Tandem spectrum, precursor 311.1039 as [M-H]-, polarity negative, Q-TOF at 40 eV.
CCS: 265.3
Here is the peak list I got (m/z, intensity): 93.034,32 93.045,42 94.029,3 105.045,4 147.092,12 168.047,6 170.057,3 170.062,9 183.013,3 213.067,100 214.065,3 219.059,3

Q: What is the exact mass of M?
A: 312.1110
Q: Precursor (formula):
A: C17H15N2O4-
Q: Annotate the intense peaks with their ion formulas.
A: 213.067 C12H9N2O2-; 170.062 C11H8NO-; 168.047 C11H6NO-; 94.029 C5H4NO-; 93.034 C6H5O-
Q: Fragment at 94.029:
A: C5H4NO-
Q: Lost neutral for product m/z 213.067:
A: C5H6O2
Q: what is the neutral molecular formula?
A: C17H16N2O4
Q: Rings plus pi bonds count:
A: 11
Q: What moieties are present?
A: carboxylic acid, amide, benzene ring, pyridine, pyrrolidine
Q: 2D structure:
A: O=C(O)C1CCN(C(=O)c2ccccc2Oc2cccnc2)C1
Q: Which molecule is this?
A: 1-[2-(pyridin-3-yloxy)benzoyl]pyrrolidine-3-carboxylic acid
